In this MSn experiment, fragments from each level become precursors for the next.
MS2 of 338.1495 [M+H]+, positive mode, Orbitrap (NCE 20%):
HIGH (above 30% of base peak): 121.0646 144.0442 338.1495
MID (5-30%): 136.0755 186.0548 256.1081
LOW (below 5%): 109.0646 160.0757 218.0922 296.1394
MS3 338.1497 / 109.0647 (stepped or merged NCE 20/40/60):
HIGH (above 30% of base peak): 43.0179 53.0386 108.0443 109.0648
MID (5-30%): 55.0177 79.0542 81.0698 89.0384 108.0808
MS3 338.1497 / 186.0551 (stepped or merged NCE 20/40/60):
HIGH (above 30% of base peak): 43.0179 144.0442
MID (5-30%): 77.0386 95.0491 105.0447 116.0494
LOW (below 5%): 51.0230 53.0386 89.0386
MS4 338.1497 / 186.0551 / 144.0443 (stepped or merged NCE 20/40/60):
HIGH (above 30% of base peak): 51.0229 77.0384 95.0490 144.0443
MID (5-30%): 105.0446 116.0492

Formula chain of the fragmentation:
C19H20N3O3+, minus C8H12N2O gives C11H8NO2+, minus C2H2O gives C9H6NO+
formula	C19H19N3O3
smiles	CCC(=NNC(=O)c1c(-c2ccccc2)noc1C)c1ccc(C)o1
